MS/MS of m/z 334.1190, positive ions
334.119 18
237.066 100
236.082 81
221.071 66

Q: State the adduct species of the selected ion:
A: [M+H]+
Q: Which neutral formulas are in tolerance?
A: C19H15N3O3 (+1.1 ppm), C14H18F3N3OS (-1.6 ppm), C14H16ClN7O (+3.7 ppm), C10H21ClFN3O6 (+4.3 ppm), C18H20ClNO3 (-4.3 ppm); 34 CHNOPSFCl formulas within 5 ppm
Q: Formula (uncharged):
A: C19H15N3O3
Q: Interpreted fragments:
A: 236.082 C14H10N3O+
Q: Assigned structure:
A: c1ccc(-c2nc3cc(-c4noc(C5CCOC5)n4)ccc3o2)cc1
Q: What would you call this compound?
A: 5-[5-(OXOLAN-3-YL)-1,2,4-OXADIAZOL-3-YL]-2-PHENYL-1,3-BENZOXAZOLE
Q: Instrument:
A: Orbitrap ID-X
Q: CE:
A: 60% (normalized)
